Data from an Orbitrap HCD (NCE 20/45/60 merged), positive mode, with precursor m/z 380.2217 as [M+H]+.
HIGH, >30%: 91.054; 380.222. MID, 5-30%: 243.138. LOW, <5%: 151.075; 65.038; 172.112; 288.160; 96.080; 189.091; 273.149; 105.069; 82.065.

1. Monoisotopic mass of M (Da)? 379.2147
2. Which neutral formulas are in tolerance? C22H31F2NS (-0.3 ppm), C24H29NO3 (-0.8 ppm), C18H30N5O2P (+1.9 ppm), C17H35ClN3O2P (-2.9 ppm); 22 CHNOPSFCl formulas within 5 ppm
3. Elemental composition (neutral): C24H29NO3
4. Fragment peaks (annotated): 243.138 C16H19O2+, 151.075 C9H11O2+, 91.054 C7H7+
5. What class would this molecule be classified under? Benzylpiperidines
6. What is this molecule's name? donepezil
7. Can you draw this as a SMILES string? c1cccc(CN2CCC(CC3Cc4cc(OC)c(OC)cc4C3=O)CC2)c1
